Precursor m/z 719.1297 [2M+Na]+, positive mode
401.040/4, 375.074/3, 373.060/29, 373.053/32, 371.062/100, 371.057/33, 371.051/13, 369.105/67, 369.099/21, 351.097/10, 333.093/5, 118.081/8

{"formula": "C14H18ClFN2O3S", "rdbe": "6", "smiles": "CC(C)(C)N1CC(NS(=O)(=O)c2cc(F)ccc2Cl)CC1=O", "instrument": "Bruker timsTOF Pro 2", "collision_energy": "40 eV"}
